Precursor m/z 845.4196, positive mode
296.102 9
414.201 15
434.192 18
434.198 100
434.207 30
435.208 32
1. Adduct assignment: [2M+Na]+
2. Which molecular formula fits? C21H28F3N3O2
3. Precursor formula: C42H56F6N6NaO4+
4. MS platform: Bruker timsTOF Pro 2
5. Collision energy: 40 eV
6. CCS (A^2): 278.1
